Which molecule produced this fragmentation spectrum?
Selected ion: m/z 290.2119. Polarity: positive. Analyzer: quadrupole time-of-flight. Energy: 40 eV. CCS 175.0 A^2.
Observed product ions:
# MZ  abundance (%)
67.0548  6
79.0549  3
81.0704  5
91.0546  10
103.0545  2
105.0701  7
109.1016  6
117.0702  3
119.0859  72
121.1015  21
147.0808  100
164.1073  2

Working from [M+H]+: M = 290.2119 - 1.0073 = 289.2046 Da.
Within 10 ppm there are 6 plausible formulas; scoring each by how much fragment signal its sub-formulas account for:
C11H27N7S -0.8 ppm, 13%
C18H27NO2 +1.5 ppm, 96%
C11H24FN7O +6.9 ppm, 13%
C16H26F3N +10.0 ppm, 13%
The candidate C18H27NO2 wins on explained fragment intensity; error +1.5 ppm, RDBE 6.
Main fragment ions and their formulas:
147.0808 C10H11O+, loss of C8H17NO
121.1015 C9H13+, loss of C9H15NO2
119.0859 C9H11+, loss of C9H17NO2
105.0701 C8H9+, loss of C10H19NO2
91.0546 C7H7+, loss of C11H21NO2
Annotation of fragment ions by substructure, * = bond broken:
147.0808 *C(=O)c1c(C)cc(C)cc1C
121.1015 *c1c(C)cc(C)cc1C
119.0859 *c1c(C)cc(C)cc1C
Final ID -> Cc1cc(C)c(C(=O)NCC2CCCC(CO)C2)c(C)c1 | C18H27NO2
